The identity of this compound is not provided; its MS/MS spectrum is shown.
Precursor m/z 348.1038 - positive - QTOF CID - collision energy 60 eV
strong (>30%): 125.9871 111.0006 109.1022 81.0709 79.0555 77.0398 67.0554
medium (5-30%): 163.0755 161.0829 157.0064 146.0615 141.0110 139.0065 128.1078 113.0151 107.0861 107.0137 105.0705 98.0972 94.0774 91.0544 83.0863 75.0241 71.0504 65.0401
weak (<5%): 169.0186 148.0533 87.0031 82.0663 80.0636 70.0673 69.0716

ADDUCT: [M+H]+
FORMULA: C15H22ClNO4S
SMILES: COc1ccc(S(=O)(=O)NC2CCOC(C(C)C)C2)cc1Cl
